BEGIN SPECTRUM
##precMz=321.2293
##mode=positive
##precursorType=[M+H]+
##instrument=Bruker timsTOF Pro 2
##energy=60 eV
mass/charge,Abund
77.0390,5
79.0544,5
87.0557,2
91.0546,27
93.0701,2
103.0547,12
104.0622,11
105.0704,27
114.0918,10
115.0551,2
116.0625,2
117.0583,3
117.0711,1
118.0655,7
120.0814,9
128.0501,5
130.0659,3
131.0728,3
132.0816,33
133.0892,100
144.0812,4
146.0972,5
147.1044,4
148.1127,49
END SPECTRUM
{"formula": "C17H28N4O2", "smiles": "CC(C)C(=O)NCCNC(=O)NC(CN(C)C)c1ccccc1"}
